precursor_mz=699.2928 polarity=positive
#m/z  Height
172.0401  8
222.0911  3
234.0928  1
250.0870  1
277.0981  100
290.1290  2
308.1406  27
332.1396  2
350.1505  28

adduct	[2M+H]+
formula	C20H19N3O3
smiles	CC(=O)N(C)Cc1cccc(NC(=O)c2ncoc2-c2ccccc2)c1
name	N-{3-[(N-methylacetamido)methyl]phenyl}-5-phenyl-1,3-oxazole-4-carboxamide
instrument	Bruker timsTOF Pro 2
collision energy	40 eV
ccs	239.8
